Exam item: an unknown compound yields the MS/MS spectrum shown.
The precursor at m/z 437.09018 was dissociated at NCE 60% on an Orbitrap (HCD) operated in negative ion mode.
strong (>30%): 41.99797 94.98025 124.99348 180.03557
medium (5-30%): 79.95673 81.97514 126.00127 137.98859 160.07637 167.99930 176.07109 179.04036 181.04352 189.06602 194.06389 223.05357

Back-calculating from [M-H]-, 437.09018 + 1.0073 yields a neutral mass of 438.0975 Da.
150 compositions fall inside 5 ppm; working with C19H17F3N4O3S (+0.3 ppm; RDBE 12).
Identify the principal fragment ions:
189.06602 C10H9N2O2-, loss of C9H7F3N2OS
167.99930 C6H4N2O2S-, loss of C13H12F3N2O
81.97514 C3NS-, loss of C16H16F3N3O3
79.95673 O3S-, loss of C19H16F3N4
41.99797 CNO-, loss of C18H16F3N3O2S; cyanate
Compound: O=C(Cn1ncc2c(c1=O)N(CC1CC1)C(=O)CS2)Nc1ccccc1C(F)(F)F; Formula: C19H17F3N4O3S
